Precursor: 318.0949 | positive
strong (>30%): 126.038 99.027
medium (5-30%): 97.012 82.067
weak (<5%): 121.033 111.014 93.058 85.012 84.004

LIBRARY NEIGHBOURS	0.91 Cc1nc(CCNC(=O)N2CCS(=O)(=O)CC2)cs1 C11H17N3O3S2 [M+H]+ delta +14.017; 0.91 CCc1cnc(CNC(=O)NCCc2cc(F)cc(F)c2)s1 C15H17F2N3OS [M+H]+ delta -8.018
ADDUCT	[M+H]+
NEUTRAL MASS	317.0868
FORMULA	C12H19N3O3S2
FRAGMENTS	126.038 C6H8NS+; 121.033 C4H9O2S+; 97.012 C5H5S+; 93.058 C6H7N+; 82.067 C5H8N+
SMILES	CCc1cnc(CNC(=O)N2CCCS(=O)(=O)CC2)s1
INSTRUMENT	Bruker timsTOF Pro 2
COLLISION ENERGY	60 eV
CCS	168.2
